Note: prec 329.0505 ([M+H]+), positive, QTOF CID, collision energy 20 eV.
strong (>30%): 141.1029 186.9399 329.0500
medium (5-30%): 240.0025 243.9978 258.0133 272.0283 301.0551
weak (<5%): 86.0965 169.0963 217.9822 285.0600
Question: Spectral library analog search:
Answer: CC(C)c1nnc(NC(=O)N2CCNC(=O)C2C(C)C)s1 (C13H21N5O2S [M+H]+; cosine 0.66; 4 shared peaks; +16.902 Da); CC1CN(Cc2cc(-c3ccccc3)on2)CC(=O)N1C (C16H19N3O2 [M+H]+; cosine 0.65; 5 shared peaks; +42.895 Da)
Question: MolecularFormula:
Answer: C13H17BrN2O3
Question: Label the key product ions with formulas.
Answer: 243.9978 C9H11BrNO2+; 186.9399 C6H4BrO2+; 141.1029 C7H13N2O+
Question: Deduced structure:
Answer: CCN1CCCN(C(=O)c2cc(C)c(Br)o2)CC1=O
